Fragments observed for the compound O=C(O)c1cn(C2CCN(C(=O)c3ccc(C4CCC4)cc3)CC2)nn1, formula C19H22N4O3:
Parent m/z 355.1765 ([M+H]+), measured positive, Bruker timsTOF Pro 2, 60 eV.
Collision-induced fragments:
(77.039 16) <C6H5+>|(103.054 57) <C8H7+>|(105.033 6) <C7H5O+>|(131.050 100) <C9H7O+>|(152.008 2)|(159.081 5) <C11H11O+>
